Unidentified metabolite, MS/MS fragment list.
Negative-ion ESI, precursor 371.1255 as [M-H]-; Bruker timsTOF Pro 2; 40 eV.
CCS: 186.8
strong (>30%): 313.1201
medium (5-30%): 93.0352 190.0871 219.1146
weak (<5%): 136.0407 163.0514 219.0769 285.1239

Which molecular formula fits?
C19H20N2O6
Annotated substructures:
carboxylic acid, amide, benzene ring, piperidine, furan
What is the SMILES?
O=C(O)COc1cccc(C(=O)NC2CCN(C(=O)c3ccoc3)CC2)c1
Library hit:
2-(3-{[1-(furan-3-carbonyl)piperidin-4-yl]carbamoyl}phenoxy)acetic acid
